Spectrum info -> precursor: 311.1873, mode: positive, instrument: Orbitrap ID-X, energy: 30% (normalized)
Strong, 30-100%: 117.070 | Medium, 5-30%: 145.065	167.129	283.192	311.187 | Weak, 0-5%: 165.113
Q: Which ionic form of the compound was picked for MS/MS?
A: [M+H]+
Q: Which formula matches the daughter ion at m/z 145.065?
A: C10H9O+
Q: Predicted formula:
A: C18H22N4O
Q: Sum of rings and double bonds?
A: 10
Q: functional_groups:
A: amide; benzene ring; piperidine
Q: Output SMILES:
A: Cc1nc(C2CCN(C(=O)C3(c4ccccc4)CC3)CC2)n[nH]1
